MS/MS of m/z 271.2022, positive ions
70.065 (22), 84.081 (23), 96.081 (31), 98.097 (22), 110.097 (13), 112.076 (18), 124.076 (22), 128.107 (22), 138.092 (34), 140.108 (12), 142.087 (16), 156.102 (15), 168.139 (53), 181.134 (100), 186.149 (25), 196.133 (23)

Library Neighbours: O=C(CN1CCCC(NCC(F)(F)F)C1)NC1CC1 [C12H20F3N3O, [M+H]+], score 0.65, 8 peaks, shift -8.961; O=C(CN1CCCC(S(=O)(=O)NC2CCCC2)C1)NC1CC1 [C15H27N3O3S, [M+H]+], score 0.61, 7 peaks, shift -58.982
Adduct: [M+H]+
Neutral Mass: 270.1943
Formula: C14H26N2O3
Fragments: 186.149 C10H20NO2+, 181.134 C10H17N2O+, 168.139 C10H18NO+, 138.092 C8H12NO+, 96.081 C6H10N+
Rdbe: 3
Smiles: CC(C)(O)C(O)CN1CCCC(C(=O)NC2CC2)C1
Instrument: Bruker timsTOF Pro 2
Collision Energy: 40 eV
Ccs: 165.7
